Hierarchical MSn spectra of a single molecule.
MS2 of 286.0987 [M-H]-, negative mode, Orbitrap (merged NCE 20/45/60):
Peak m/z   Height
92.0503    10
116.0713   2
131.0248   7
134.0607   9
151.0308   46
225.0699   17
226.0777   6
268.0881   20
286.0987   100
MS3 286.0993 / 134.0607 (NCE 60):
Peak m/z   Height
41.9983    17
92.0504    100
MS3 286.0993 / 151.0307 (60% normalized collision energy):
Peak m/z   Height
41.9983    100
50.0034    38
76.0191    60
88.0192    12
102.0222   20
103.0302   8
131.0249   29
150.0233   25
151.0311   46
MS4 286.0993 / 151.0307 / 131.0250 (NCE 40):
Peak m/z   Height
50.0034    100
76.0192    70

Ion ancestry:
C15H13FN3O2-, minus C7H5FN2O gives C8H8NO-
Question: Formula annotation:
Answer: C15H14FN3O2
Question: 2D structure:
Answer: CC(=O)Nc1ccc(C(=O)Nc2ccc(F)cc2N)cc1
